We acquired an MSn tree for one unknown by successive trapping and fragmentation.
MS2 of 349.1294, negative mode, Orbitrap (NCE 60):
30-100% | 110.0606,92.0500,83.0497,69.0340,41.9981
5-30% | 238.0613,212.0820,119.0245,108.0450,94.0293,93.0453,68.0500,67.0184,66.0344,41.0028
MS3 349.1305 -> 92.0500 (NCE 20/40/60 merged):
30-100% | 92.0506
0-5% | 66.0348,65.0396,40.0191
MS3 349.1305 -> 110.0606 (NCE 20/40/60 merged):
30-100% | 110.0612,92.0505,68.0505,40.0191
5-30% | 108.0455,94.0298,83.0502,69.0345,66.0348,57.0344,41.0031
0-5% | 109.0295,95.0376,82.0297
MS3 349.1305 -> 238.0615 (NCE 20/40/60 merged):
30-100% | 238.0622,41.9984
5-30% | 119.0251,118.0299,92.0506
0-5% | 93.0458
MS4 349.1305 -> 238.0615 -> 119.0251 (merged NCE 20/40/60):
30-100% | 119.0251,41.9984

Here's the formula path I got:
C19H17N4O3- -(C13H11N3O3)-> C6H6N-
C19H17N4O3- -(C13H9N3O2)-> C6H8NO-
C19H17N4O3- -(C6H9NO)-> C13H8N3O2- -(C7H5NO)-> C6H3N2O-
1. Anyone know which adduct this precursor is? [M-H]-
2. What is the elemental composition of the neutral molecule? C19H18N4O3
3. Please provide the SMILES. Cc1noc(C)c1CC(=O)Nc1cccc(C(=O)Nc2ccccn2)c1
